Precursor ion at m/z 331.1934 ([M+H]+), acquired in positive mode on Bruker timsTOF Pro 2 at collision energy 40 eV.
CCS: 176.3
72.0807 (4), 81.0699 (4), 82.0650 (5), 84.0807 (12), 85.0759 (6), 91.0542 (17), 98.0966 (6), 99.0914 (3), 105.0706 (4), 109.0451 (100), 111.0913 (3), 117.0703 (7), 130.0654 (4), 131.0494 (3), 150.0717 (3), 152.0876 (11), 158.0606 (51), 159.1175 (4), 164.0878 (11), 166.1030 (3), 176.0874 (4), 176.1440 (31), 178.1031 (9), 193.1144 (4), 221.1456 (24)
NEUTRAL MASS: 330.1856
FORMULA: C18H23FN4O
PRECURSOR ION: C18H24FN4O+
DIAGNOSTIC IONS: 109.0451 = fluorobenzyl, 91.0542 = benzyl/tropylium
GROUPS: tertiary amine, benzene ring, aryl fluoride
NAME: 1-[(3-cyclopropyl-1,2,4-oxadiazol-5-yl)methyl]-4-[(4-fluorophenyl)methyl]-1,4-diazepane
SMILES: Fc1ccc(CN2CCCN(Cc3nc(C4CC4)no3)CC2)cc1
